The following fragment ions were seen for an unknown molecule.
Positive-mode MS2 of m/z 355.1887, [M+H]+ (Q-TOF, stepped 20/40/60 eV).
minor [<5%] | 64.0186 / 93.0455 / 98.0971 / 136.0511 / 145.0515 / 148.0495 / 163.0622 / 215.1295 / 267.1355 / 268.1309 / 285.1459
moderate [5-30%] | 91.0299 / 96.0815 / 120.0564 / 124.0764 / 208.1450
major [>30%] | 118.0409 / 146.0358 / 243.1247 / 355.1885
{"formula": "C18H22N6O2", "smiles": "CC(C)c1nc(C2CCCCCN2C(=O)c2nccn3ccnc23)no1"}
